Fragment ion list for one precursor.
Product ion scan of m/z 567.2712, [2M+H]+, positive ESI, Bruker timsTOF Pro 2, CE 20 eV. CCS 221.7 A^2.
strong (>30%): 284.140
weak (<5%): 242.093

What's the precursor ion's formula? C32H35N6O4+. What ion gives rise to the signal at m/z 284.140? C16H18N3O2+. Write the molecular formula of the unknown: C16H17N3O2. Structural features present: benzene ring, pyridine. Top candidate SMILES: CC(C)Oc1cccc(Cn2nc3ccccn3c2=O)c1.
